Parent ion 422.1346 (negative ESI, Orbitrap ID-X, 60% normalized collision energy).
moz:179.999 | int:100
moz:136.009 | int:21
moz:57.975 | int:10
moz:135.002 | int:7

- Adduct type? [M-H]-
- Formulas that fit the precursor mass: C23H22FN3O2S (+0.5 ppm), C26H21N3OS (+3.2 ppm), C14H22FN5O9 (+4.1 ppm); 97 CHNOPSFCl formulas within 5 ppm
- Anyone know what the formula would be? C23H22FN3O2S
- Note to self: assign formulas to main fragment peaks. 179.999 C7H4N2O2S-, 136.009 C6H4N2S-, 135.002 C6H3N2S-
- Neutral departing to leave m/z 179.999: C16H17FN
- Top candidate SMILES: Cc1[nH]c(SCc2ccccc2F)nc(=O)c1CC(=O)N1CCc2ccccc2C1
